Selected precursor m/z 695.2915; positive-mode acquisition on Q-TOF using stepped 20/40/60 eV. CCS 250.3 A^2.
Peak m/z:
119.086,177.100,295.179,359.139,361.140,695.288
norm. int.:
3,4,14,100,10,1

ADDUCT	[2M+Na]+
FORMULA	C17H24N2O3S
GROUPS	sulfone; methoxy; benzene ring; imidazole
SMILES	Cc1cc(C)cc(CS(=O)(=O)c2nc(C)c(C)n2CCOC)c1
NAME	2-[(3,5-dimethylphenyl)methanesulfonyl]-1-(2-methoxyethyl)-4,5-dimethyl-1H-imidazole
